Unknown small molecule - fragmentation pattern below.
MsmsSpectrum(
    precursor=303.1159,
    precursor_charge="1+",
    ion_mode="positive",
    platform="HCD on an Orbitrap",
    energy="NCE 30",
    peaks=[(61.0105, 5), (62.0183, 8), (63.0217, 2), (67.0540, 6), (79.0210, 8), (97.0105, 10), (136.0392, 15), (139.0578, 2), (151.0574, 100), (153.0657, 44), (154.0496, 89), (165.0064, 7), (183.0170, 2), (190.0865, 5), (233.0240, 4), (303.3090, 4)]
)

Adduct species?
[M+H]+
What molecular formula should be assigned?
C16H18N2O2S
Output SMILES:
Cn1cccc(C(=O)NC2(c3cccs3)CCCC2)c1=O
